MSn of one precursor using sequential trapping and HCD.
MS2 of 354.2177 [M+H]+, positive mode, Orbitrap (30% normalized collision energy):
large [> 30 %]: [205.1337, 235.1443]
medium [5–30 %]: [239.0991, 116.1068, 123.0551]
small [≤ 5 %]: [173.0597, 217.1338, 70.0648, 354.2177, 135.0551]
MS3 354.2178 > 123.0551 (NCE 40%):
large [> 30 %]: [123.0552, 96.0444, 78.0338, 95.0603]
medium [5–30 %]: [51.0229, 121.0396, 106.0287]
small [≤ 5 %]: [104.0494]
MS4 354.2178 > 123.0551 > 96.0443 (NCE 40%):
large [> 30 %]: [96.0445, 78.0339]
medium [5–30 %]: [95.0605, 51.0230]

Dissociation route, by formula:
C21H28N3O2+ -(C15H21NO)-> C6H7N2O+ -(CHN)-> C5H6NO+
Q: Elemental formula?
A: C21H27N3O2
Q: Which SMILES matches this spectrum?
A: CCC(CC)(CO)CNc1ncccc1C(=O)N1CCc2ccccc21
